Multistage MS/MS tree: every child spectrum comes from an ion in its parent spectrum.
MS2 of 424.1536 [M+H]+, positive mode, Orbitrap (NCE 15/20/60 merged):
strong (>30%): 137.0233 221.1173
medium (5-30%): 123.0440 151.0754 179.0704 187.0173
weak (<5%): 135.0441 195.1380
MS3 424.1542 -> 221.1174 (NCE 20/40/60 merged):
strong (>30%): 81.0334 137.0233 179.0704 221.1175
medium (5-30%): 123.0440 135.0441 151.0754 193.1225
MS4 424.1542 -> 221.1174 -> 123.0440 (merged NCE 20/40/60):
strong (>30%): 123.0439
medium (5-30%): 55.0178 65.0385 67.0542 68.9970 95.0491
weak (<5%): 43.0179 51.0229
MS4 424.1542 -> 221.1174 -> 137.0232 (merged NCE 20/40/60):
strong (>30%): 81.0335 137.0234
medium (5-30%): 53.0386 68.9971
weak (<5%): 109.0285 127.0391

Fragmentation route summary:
C19H26N3O6S+ -(C6H9N3O3S)-> C13H17O3+
formula: C19H25N3O6S
smiles: N(C(=O)c1ccc(OCCC)cc1OCCC)S(=O)(=O)c1cnn2c1OCCC2
